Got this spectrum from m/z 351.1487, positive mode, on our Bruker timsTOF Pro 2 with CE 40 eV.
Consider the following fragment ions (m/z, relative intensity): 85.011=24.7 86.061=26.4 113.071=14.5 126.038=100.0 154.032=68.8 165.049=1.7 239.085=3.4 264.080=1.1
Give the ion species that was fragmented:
[M+H]+
Which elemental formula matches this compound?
C16H22N4O3S
Structure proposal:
Cc1nc(CC(=O)N2CCOCC2c2nnc(C(C)C)o2)c(C)s1
